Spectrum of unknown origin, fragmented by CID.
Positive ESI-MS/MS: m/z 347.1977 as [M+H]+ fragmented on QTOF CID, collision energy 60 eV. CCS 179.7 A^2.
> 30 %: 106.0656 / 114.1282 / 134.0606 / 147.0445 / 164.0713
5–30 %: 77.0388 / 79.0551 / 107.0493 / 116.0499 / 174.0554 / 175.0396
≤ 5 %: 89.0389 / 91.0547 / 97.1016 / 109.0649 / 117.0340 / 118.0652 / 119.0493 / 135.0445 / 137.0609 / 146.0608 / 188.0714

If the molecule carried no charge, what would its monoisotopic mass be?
346.1893
Which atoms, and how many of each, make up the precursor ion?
C19H27N2O4+
Molecular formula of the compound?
C19H26N2O4
Groups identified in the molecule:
amide; benzene ring; long alkyl chain
Inferred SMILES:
CC(=O)NC(Cc1ccc2c(c1)OCO2)C(=O)N1CCCCCCC1
Which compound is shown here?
N-[1-(azocan-1-yl)-3-(1,3-dioxaindan-5-yl)-1-oxopropan-2-yl]acetamide
